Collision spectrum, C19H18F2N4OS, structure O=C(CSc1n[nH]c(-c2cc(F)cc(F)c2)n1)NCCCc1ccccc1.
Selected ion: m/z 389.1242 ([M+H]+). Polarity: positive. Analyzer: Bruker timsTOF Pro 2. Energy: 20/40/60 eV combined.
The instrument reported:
| m/z | rel. int. |
|---|---|
| 226.025 | 999 |
| 389.125 | 970 |
| 91.054 | 853 |
| 136.113 | 695 |
| 254.020 | 477 |
| 140.031 | 444 |
| 196.999 | 274 |
| 182.054 | 190 |
| 139.023 | 188 |
| 167.042 | 151 |
| 119.086 | 90 |
| 228.022 | 67 |
| 371.114 | 49 |
| 105.070 | 43 |
| 87.001 | 42 |
| 113.020 | 34 |
| 256.018 | 33 |
| 117.070 | 30 |
| 155.043 | 26 |
Collision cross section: 192.0
